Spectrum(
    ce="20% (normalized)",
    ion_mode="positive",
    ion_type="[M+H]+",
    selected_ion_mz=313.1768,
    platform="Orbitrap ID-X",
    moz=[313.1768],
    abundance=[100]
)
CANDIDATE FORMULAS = C16H20N6O (-1.1 ppm), C8H22ClFN10 (-2.0 ppm), C14H30FO2PS (+2.3 ppm), C11H20F4N6 (+3.1 ppm), C13H21FN6O2 (-4.7 ppm); 15 CHNOPSFCl formulas within 5 ppm
FORMULA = C16H20N6O
